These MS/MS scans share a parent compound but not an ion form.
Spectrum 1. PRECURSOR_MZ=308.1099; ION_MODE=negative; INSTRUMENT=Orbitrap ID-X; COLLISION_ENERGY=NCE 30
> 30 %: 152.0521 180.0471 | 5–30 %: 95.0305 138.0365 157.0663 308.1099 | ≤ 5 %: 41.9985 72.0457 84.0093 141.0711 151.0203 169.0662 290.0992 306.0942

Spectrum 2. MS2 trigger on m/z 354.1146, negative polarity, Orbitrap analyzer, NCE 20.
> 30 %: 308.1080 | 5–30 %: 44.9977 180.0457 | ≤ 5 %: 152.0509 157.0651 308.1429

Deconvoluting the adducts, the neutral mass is 309.1172 from 308.1099 as [M-H]-; 309.1164 from 354.1146 as [M+HCOO]-.
1. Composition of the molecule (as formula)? C19H16FNO2
2. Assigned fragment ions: from the [M-H]- precursor, 180.0471 C9H7FNO2-, 157.0663 C11H9O-, 152.0521 C8H7FNO-, 138.0365 C7H5FNO-, 95.0305 C6H4F-
3. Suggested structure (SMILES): O=C(NCC(O)c1cccc2ccccc12)c1cccc(F)c1
